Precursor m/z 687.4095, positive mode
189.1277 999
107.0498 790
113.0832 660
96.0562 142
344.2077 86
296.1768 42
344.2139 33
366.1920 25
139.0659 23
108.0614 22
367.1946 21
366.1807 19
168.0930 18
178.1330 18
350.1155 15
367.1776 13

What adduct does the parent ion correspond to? [2M+H]+. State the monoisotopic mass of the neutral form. 343.2008. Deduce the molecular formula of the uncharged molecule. C18H25N5O2. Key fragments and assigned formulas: 344.2077 C18H26N5O2+, 189.1277 C13H17O+, 113.0832 C4H9N4+, 107.0498 C7H7O+, 96.0562 C4H6N3+. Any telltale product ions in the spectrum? 107.0498 = hydroxybenzyl. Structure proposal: C1(Oc2ccc(CNC(=O)NC(C)c3nc[nH]n3)cc2)CCCCC1. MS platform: Bruker timsTOF Pro 2. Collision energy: 40 eV. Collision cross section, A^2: 265.8.
